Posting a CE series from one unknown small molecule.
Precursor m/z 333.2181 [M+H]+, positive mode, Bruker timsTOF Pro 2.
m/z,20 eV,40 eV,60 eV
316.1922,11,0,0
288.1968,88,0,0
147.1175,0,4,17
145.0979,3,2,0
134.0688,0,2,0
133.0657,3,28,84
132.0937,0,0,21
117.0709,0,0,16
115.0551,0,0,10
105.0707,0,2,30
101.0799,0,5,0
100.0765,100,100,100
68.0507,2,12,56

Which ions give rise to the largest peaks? 316.1922 C19H26NO3+, 288.1968 C18H26NO2+, 147.1175 C11H15+, 133.0657 C9H9O+, 132.0937 C10H12+, 117.0709 C9H9+, 115.0551 C9H7+, 105.0707 C8H9+
Which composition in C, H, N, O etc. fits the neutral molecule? C19H28N2O3
What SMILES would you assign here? COC1CC(C(N)=O)N(C(=O)CCc2ccc(C(C)(C)C)cc2)C1
Compound: (2S,4S)-1-[3-(4-tert-butylphenyl)propanoyl]-4-methoxypyrrolidine-2-carboxamide
